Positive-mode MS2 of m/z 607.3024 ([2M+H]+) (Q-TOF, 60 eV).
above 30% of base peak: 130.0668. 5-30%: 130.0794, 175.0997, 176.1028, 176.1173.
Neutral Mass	303.1484
Formula	C18H17N5
Groups	aniline nitrogen; benzene ring; indole
Smiles	Cn1cnnc1-c1cccc(NCc2cccc3cc[nH]c23)c1
